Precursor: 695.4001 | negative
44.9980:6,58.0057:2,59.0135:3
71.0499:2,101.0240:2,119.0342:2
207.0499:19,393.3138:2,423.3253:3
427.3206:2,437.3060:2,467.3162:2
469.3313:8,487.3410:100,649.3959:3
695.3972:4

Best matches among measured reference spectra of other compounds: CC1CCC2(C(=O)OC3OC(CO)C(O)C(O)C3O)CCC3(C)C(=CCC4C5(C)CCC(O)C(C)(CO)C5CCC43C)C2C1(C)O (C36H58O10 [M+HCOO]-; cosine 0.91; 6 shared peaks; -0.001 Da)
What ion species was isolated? [M+HCOO]-
Neutral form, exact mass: 650.4030
Formula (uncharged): C36H58O10
Which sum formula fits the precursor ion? C37H59O12-
What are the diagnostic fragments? 59.0135 = acetate or sugar cross-ring ion
Classification: Lipids and lipid-like molecules > Prenol lipids > Terpene glycosides
Biosynthetic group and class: Terpenoids / Triterpenoids / Ursane and Taraxastane triterpenoids
2D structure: CC1CCC2(C(=O)OC3OC(CO)C(O)C(O)C3O)CCC3(C)C(=CCC4C5(C)CC(O)C(O)C(C)(C)C5CCC43C)C2C1(C)O
Most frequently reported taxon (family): Rosaceae
MS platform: Orbitrap ID-X, MSn scans merged into one pseudo-MS2
Which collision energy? NCE 20/30/40/60 merged
